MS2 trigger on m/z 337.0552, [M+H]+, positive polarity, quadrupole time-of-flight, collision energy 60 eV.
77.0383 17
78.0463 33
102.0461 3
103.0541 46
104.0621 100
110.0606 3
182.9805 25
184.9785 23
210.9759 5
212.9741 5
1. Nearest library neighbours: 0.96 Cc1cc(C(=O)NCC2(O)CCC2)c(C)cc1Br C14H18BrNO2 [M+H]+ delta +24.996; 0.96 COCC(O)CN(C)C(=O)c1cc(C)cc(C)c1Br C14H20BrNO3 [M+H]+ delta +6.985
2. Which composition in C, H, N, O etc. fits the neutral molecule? C15H17BrN2O2
3. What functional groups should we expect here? amide, benzene ring, aryl bromide
4. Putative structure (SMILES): Cc1cc(C(=O)NCc2nc(C)c(C)o2)c(C)cc1Br
5. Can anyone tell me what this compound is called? 4-bromo-N-[(4,5-dimethyl-1,3-oxazol-2-yl)methyl]-2,5-dimethylbenzamide
